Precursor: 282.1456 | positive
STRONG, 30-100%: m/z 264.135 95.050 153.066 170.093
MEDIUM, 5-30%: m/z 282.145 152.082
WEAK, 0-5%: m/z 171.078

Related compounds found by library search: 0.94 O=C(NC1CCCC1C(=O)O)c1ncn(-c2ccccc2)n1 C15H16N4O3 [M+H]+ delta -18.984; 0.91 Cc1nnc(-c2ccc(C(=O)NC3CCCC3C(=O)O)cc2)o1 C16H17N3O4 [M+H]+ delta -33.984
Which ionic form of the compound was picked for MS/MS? [M+H]+
From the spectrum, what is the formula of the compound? C13H19N3O4
Neutral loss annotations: H2O (water) to 264.135
How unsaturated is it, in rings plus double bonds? 6
SMILES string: COCCn1ccc(C(=O)NC2CCCC2C(=O)O)n1
Which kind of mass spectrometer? Bruker timsTOF Pro 2
CE: 20 eV
CCS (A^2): 165.8
